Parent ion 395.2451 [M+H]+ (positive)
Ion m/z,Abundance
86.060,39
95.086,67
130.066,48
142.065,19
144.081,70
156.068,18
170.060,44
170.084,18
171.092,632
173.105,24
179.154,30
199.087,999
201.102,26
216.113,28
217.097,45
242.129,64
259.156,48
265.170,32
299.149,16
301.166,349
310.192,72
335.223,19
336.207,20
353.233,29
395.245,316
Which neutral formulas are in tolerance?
C20H39FO2S2 (+0.7 ppm), C23H30N4O2 (+2.4 ppm), C13H34N10S2 (-7.9 ppm), C23H35FO2S (+9.2 ppm), C15H29F3N8O (-9.7 ppm); 46 CHNOPSFCl formulas within 10 ppm
Elemental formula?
C23H30N4O2
Precursor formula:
C23H31N4O2+
Fragment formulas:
310.192 C19H24N3O+; 301.166 C16H21N4O2+; 242.129 C14H16N3O+; 199.087 C12H11N2O+; 171.092 C11H11N2+; 170.060 C11H8NO+; 130.066 C9H8N+; 95.086 C7H11+
Structural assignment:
CC(=O)N1CCN(C(=O)c2cc(N(C)C)nc3ccccc23)CC12CCCCC2
Which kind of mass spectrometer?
Bruker timsTOF Pro 2
CE:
40 eV
CCS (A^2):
197.0
